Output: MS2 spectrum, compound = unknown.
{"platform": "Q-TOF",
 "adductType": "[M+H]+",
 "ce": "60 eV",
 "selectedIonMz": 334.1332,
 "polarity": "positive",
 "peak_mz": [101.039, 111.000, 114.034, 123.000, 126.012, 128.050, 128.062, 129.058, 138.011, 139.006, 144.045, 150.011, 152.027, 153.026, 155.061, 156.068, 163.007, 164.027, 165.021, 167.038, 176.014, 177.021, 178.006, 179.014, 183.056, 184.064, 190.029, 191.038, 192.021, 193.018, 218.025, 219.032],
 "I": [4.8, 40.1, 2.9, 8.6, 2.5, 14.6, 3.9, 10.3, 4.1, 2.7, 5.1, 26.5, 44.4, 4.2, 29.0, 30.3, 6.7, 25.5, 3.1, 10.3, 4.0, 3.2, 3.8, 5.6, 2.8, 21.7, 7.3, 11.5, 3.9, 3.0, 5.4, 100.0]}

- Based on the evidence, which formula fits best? C17H20ClN3O2
- What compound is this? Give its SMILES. Cc1c(C(=O)NCC2CCCOC2)cnn1-c1cccc(Cl)c1
